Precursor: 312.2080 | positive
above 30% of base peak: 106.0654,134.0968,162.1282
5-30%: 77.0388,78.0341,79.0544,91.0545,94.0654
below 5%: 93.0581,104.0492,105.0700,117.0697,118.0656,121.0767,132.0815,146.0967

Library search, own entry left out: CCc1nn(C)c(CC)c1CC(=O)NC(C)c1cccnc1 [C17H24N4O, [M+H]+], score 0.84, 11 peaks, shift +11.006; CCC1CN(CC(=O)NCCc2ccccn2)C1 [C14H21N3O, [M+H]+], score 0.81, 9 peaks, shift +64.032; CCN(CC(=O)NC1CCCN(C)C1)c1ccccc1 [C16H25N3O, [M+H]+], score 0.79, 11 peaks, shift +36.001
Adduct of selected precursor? [M+H]+
MONOISOTOPIC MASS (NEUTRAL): 311.1998
Formulas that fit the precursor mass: C16H26FN3O2 (-0.6 ppm), C11H27ClFN7 (+2.2 ppm), C17H30NO2P (-2.2 ppm), C19H25N3O (+3.1 ppm), C14H31FNO3P (-5.9 ppm); 14 CHNOPSFCl formulas within 10 ppm
Formula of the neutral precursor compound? C19H25N3O
Exercise: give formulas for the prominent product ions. 162.1282 C11H16N+, 134.0968 C9H12N+, 106.0654 C7H8N+, 94.0654 C6H8N+, 91.0545 C7H7+, 79.0544 C6H7+, 78.0341 C5H4N+, 77.0388 C6H5+
Diagnostic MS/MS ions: 91.0545 = benzyl/tropylium, 77.0388 = phenyl
Any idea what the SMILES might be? CCN(CC)C(C(=O)NCCc1ccccn1)c1ccccc1
MS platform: Bruker timsTOF Pro 2
Energy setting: 60 eV
CCS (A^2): 174.8
